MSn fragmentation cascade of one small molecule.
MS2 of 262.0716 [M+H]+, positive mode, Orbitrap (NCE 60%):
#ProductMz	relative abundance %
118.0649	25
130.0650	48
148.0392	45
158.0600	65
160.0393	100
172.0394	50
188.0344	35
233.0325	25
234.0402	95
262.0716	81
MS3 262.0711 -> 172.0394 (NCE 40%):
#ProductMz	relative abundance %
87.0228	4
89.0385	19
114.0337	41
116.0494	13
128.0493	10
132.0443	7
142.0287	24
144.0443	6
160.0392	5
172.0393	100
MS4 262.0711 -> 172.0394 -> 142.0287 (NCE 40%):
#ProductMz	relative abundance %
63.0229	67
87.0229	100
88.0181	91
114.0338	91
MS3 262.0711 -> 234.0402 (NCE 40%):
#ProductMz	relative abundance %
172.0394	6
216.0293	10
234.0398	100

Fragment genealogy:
C13H12NO5+ -(C3H6O3)-> C10H6NO2+ -(CH2O)-> C9H4NO+
C13H12NO5+ -(C2H4)-> C11H8NO5+
1. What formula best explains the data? C13H11NO5
2. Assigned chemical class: Organoheterocyclic compounds > Quinolines and derivatives > Quinoline carboxylic acids
3. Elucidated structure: CCn1cc(C(=O)O)c(=O)c2cc3c(cc21)OCO3
4. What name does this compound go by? oxolinic acid
